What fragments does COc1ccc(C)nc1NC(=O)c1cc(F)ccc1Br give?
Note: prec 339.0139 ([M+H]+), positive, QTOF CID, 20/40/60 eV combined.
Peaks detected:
abundant [above 30% of base peak]: 172.9401 [C6H3BrF+] 200.9366 [C7H3BrFO+] 339.0148 [C14H13BrFN2O2+]. less abundant [5-30%]: 92.0501 94.0218 [C6H3F+] 321.0041 [C14H11BrFN2O+]. low abundance [below 5%]: 112.0327 122.0605 [C7H8NO+].
Ion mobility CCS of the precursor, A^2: 162.9
